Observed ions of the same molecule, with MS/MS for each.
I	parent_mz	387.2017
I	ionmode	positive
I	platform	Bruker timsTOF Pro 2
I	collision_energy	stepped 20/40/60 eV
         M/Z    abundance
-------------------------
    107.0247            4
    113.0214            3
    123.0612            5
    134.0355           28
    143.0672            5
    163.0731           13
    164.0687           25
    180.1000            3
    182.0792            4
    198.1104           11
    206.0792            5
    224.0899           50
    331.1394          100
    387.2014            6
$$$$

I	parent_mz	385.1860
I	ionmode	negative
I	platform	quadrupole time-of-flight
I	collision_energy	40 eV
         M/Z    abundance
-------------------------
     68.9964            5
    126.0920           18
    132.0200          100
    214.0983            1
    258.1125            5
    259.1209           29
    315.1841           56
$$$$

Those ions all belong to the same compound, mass 386.1944 from 387.2017 as [M+H]+; 386.1933 from 385.1860 as [M-H]-.
Q: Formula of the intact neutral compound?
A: C18H25F3N4O2
Q: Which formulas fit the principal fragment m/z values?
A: from the [M+H]+ precursor, 331.1394 C14H18F3N4O2+, 224.0899 C9H13F3NO2+, 198.1104 C8H15F3NO+, 164.0687 C7H9F3N+, 163.0731 C8H10F3+
Q: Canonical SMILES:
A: CC(C)(C)n1cc(C#N)cc1NC(=O)N1CCC(C(C)(O)C(F)(F)F)CC1
